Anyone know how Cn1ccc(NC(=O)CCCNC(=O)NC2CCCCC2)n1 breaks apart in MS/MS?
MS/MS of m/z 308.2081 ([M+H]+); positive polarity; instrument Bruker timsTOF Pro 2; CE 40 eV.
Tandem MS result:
[81.045, 0.04]
[83.086, 0.04]
[86.061, 0.28]
[98.072, 1.00]
[100.112, 0.03]
[112.040, 0.03]
[124.051, 0.47]
[148.088, 0.31]
[165.114, 0.48]
[166.099, 0.96]
[191.093, 0.16]
[209.104, 0.03]
Collision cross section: 179.0
